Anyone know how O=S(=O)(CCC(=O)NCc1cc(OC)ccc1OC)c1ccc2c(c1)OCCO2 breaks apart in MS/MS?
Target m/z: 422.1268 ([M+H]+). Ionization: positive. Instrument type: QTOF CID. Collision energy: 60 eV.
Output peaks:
77.039 0.187 [C6H5+]
78.046 0.079 [C6H6+]
91.054 0.474 [C7H7+]
106.042 0.059 [C7H6O+]
108.058 0.042 [C7H8O+]
121.065 1.000 [C8H9O+]
123.080 0.081 [C8H11O+]
151.076 0.118 [C9H11O2+]
183.012 0.094 [C8H7O3S+]
CCS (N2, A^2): 202.6
